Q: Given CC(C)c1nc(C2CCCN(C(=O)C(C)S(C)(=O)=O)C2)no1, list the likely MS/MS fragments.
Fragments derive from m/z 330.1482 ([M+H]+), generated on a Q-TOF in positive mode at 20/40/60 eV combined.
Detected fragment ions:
330.149 100 C14H24N3O4S+
126.103 98 C6H12N3+
196.145 69 C10H18N3O+
260.107 63 C10H18N3O3S+
124.087 13 C6H10N3+
83.073 12 C5H9N+
109.077 12 C6H9N2+
96.056 11
Collision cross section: 167.1
